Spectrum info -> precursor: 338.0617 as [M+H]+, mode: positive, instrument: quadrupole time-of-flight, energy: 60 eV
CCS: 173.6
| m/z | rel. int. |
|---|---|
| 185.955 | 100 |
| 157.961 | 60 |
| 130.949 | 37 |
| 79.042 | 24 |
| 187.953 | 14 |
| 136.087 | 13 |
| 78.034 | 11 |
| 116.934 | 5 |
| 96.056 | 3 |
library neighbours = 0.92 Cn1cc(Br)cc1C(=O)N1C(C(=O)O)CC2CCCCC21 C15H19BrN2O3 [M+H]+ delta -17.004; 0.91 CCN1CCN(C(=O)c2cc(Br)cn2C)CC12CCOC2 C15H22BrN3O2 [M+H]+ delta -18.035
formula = C13H16BrN5O
fragments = 185.955 C6H5BrNO+; 157.961 C5H5BrN+; 136.087 C7H10N3+; 79.042 C5H5N+; 78.034 C5H4N+
smiles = Cn1cc(Br)cc1C(=O)NCCc1nncn1C1CC1
name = 4-bromo-N-[2-(4-cyclopropyl-4H-1,2,4-triazol-3-yl)ethyl]-1-methyl-1H-pyrrole-2-carboxamide
